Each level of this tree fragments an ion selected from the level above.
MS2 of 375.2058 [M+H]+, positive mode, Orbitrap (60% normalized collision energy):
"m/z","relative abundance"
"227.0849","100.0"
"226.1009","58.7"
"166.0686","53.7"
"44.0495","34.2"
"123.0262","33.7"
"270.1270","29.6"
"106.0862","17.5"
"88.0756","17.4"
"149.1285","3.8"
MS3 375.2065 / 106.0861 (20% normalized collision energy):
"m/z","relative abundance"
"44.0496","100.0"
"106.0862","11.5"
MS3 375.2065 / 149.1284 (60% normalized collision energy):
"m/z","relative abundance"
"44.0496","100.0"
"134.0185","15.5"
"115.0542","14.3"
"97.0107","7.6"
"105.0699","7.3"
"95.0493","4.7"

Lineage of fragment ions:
C16H31N4O4S+, minus C12H19N3O2S gives C4H12NO2+
C16H31N4O4S+, minus C10H14N2O2S gives C6H17N2O2+
FORMULA	C16H30N4O4S
SMILES	C(=O)(CCCCC1SCC2NC(=O)NC21)NCCOCCOCCN
